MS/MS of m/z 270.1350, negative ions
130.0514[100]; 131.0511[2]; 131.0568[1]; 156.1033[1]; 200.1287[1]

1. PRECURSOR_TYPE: [M-H]-
2. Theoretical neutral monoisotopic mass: 271.1420
3. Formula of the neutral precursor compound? C13H21NO5
4. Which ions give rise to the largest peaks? 130.0514 C5H8NO3-
5. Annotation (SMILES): CC1CCC(CCC(=O)N2CCOC(C(=O)O)C2)O1
6. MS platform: Bruker timsTOF Pro 2
7. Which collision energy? 40 eV
8. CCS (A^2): 163.6
